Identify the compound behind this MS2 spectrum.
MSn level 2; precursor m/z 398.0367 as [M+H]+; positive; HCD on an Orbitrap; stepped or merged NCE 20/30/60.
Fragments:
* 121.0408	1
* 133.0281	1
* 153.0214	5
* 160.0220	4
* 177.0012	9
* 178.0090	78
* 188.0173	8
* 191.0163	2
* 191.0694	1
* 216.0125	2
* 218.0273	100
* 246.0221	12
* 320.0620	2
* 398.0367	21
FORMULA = C19H12ClN3O3S
SMILES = Clc1ccccc1-c1noc(Cc2nc(-c3ccc4c(c3)OCO4)cs2)n1
